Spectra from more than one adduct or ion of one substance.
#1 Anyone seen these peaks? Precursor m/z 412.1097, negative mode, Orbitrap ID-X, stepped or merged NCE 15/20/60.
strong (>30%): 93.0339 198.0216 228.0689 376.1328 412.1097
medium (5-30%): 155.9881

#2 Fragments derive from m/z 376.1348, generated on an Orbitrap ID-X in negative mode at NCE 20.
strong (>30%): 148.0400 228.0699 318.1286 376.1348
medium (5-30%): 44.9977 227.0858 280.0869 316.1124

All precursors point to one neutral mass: 377.1403 from 412.1097 as [M+Cl]-; 377.1421 from 376.1348 as [M-H]-.
Formula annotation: C18H23N3O4S. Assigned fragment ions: from the [M-H]- precursor, 318.1286 C16H20N3O2S-; 316.1124 C16H18N3O2S-; 228.0699 C10H14NO3S-; 227.0858 C10H15N2O2S-; 148.0400 C8H6NO2-. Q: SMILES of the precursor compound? CCC(C)NS(=O)(=O)c1ccc(OCC(=O)NCc2ccncc2)cc1.
